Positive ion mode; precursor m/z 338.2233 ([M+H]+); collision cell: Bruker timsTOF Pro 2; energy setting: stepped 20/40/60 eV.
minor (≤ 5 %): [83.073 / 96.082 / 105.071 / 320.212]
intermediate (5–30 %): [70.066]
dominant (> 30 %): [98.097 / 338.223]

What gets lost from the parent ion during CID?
H2O (water) to 320.212
Predicted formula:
C21H27N3O
Candidate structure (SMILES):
Cc1ccc(CC(=O)Nc2ccccc2NC2CCN(C)CC2)cc1
